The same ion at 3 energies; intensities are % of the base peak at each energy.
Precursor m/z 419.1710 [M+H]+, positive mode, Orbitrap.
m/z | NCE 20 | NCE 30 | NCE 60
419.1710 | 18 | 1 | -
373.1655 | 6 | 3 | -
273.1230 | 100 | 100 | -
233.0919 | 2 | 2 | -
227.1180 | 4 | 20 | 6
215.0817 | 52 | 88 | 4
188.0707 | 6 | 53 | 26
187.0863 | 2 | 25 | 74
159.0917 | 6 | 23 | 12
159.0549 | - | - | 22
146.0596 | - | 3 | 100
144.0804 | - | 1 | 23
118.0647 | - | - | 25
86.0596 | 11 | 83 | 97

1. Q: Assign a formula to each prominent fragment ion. 273.1230 C15H17N2O3+; 227.1180 C14H15N2O+; 215.0817 C12H11N2O2+; 188.0707 C11H10NO2+; 187.0863 C11H11N2O+; 159.0917 C10H11N2+; 159.0549 C9H7N2O+; 144.0804 C10H10N+
2. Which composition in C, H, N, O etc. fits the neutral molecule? C23H22N4O4
3. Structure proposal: O=C(CCCn1cnc2ccccc2c1=O)NC(Cc1c[nH]c2ccccc12)C(=O)O
